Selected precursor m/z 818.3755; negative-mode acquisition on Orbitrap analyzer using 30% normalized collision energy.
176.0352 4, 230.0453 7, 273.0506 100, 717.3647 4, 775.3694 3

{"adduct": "[M-H]-", "formula": "C42H49N11O7", "rdbe": "24", "groups": "amide; imide; tertiary amine; benzene ring; pyridine; piperazine; pyrimidine", "name": "BSJ-04-132", "smiles": "c1cc(N2CCN(CCCCNC(=O)COc3cccc4c3C(=O)N(C3CCC(=O)NC3=O)C4=O)CC2)cnc1Nc1ncc2cc(C(=O)N(C)C)n(C3CCCC3)c2n1"}
